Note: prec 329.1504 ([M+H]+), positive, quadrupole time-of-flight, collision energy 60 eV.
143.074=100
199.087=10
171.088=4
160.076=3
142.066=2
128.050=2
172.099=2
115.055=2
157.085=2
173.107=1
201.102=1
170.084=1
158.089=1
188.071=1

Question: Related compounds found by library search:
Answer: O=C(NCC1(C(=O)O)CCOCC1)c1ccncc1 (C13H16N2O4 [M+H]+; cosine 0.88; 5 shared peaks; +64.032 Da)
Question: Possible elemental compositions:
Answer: C13H23F3N2O2S (-0.3 ppm), C21H19F3 (-2.3 ppm), C18H20N2O4 (+2.5 ppm), C13H26FO6P (-6.0 ppm), C15H24N2O4S (-7.8 ppm); 51 CHNOPSFCl formulas within 10 ppm
Question: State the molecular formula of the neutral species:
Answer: C18H20N2O4
Question: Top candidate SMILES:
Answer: c1ccc2nc(C)cc(C(=O)N(CC(=O)O)C3CCOCC3)c2c1
Question: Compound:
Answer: 2-[1-(2-methylquinolin-4-yl)-N-(oxan-4-yl)formamido]acetic acid
